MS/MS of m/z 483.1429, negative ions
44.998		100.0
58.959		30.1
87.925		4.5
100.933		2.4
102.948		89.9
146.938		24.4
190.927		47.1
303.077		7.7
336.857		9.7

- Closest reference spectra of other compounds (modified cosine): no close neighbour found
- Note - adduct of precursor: [M+HCOO]-
- Monoisotopic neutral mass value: 438.1445
- Possible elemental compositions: C22H27ClO7 (+0.4 ppm), C18H24Cl2N8O (-0.7 ppm), C19H29F2O5PS (+1.3 ppm); 129 CHNOPSFCl formulas within 5 ppm
- What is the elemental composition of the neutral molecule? C22H27ClO7
- What's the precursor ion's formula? C23H28ClO9-
- Structure, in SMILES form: CCOc1ccc(Cc2cc(C3(OC)OC(CO)C(O)C(O)C3O)ccc2Cl)cc1
- Instrument: Orbitrap ID-X, MSn scans merged into one pseudo-MS2
- CE: merged NCE 15/20/40/60
